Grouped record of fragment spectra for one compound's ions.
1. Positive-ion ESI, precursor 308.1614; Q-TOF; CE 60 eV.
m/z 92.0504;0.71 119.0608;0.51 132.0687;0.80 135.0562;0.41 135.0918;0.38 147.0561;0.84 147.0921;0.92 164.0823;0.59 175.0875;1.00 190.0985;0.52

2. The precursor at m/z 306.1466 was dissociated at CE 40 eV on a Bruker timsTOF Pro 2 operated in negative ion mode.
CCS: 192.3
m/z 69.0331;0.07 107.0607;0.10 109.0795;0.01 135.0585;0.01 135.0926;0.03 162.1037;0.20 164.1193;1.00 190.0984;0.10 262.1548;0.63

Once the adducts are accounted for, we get 307.1541 from 308.1614 as [M+H]+, 307.1539 from 306.1466 as [M-H]-.
Question: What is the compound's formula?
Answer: C15H21N3O4
Question: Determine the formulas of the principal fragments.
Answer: from the [M+H]+ precursor, 175.0875 C10H11N2O+, 147.0921 C9H11N2+, 147.0561 C8H7N2O+, 132.0687 C8H8N2+, 92.0504 C6H6N+
Question: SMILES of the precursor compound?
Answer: Cc1nc(C2CCN(C(=O)OCC3CC3)CC2)[nH]c1C(=O)O
